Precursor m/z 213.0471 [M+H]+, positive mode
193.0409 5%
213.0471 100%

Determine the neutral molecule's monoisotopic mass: 212.0397. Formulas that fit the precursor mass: C9H6F2N2O2 (+0.4 ppm), C10H10FO2P (-2.0 ppm), C14H9Cl (+2.6 ppm), C11H10ClFO (-2.8 ppm), C6H7F3N2O3 (-5.0 ppm); 7 CHNOPSFCl formulas within 5 ppm. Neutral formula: C9H6F2N2O2. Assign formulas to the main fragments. 193.0409 C9H6FN2O2+. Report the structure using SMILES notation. C(=O)(O)c1ccc2nc(C(F)F)[nH]c2c1. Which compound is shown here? 2-(difluoromethyl)-1H-1,3-benzodiazole-5-carboxylic acid. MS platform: Orbitrap ID-X. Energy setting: NCE 20%.
